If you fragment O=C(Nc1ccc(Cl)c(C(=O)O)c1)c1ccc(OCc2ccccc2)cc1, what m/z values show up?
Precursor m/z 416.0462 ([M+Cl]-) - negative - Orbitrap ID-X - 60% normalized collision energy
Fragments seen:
strong (>30%): 181.053 208.039 209.047
medium (5-30%): 182.036 244.016 245.023 300.104
